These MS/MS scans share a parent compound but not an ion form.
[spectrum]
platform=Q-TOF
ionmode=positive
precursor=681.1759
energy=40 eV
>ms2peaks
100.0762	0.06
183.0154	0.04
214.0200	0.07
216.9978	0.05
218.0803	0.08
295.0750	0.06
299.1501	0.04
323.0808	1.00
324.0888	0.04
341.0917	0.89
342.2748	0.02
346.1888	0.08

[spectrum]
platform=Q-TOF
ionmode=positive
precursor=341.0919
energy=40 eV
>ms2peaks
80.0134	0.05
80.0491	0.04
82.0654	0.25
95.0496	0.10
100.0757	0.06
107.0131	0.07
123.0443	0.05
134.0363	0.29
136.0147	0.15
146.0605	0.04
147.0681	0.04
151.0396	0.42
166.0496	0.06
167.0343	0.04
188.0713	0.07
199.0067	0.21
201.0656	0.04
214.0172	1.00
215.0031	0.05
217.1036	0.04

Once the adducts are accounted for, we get 340.0843 from 681.1759 as [2M+H]+, 340.0846 from 341.0919 as [M+H]+.
Determine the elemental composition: C13H16N4O5S
Can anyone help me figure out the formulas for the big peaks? from the [M+H]+ precursor, 214.0172 C8H8NO4S+; 151.0396 C8H7O3+; 123.0443 C7H7O2+; 107.0131 C6H3O2+; 95.0496 C6H7O+
Give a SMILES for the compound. CCn1cc(CNS(=O)(=O)c2ccc(OC)c(C(=O)O)c2)nn1
Annotated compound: 5-{[(1-ethyl-1H-1,2,3-triazol-4-yl)methyl]sulfamoyl}-2-methoxybenzoic acid
